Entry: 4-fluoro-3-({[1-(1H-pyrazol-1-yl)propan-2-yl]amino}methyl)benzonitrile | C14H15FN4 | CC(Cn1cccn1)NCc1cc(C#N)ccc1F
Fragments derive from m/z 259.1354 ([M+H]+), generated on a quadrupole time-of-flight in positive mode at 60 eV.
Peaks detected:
- 81.014; 4
- 83.029; 7
- 88.018; 2
- 107.030; 100
- 114.035; 3
- 134.041; 73
